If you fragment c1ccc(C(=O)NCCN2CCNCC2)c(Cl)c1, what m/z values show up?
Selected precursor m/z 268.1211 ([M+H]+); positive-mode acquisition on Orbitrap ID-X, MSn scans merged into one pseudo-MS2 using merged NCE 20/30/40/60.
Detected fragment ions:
mz,intensity,formula
51.023,2,C4H3+
74.015,3,C6H2+
75.023,36,C6H3+
84.984,3,
87.091,4,C4H11N2+
93.033,3,
111.000,4,C6H4Cl+
111.044,5,
129.010,20,
138.994,83,C7H4ClO+
139.005,27,
182.037,100,C9H9ClNO+
268.121,36,C13H19ClN3O+
